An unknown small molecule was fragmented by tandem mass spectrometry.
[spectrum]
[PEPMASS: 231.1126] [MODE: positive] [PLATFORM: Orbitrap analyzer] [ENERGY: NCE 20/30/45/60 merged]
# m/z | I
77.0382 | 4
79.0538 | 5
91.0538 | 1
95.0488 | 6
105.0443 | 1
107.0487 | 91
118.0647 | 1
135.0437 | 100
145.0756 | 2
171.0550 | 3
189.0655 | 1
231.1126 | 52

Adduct [M+H]+ -> M = 231.1126 - 1.0073 = 230.1053 Da
Mass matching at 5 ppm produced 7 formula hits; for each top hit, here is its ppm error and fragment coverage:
C13H14N2O2 -0.9 ppm, 100%
C5H16ClFN6O -2.1 ppm, 98%
C8H15ClN6 +2.8 ppm, 6%
C6H14N8S -3.9 ppm, 5%
C8H17F3N2S -4.9 ppm, 1%
best_formula=C13H14N2O2 ppm_error=-0.9 rdbe=8
Observed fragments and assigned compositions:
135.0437 C8H7O2+, loss of C5H8N2
107.0487 C7H7O+, loss of C6H8N2O
95.0488 C6H7O+, loss of C7H8N2O
79.0538 C6H7+, loss of C7H8N2O2
77.0382 C6H5+, loss of C7H10N2O2; phenyl
Matched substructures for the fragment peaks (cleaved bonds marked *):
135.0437 *Cc1ccc(C(=O)O)cc1
107.0487 *C(=O)c1ccc(*)cc1
79.0538 *c1ccc(*)cc1
77.0382 *c1ccc(*)cc1
Verdict: Cc1cc(C)n(Cc2ccc(C(=O)O)cc2)n1 (formula C13H14N2O2).
